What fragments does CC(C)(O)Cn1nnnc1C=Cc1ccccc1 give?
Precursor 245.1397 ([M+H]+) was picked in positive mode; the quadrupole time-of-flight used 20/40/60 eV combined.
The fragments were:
MINOR: 91.054 [C7H7+], 104.052, 118.065
MODERATE: 77.039 [C6H5+], 103.055 [C8H7+], 115.055, 128.050, 245.141 [C13H17N4O+]
MAJOR: 130.066, 173.083 [C9H9N4+]
CCS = 161.5
